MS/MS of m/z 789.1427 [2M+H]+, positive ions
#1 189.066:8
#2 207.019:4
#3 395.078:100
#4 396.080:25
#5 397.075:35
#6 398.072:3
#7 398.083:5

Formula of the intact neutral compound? C19H14ClF3N2O2
Canonical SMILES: O=C(NC(CC(F)(F)F)c1ccc(Cl)cc1)c1c[nH]c(=O)c2ccccc12
Instrument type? Bruker timsTOF Pro 2
Energy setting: 20/40/60 eV combined
Collision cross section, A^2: 269.7
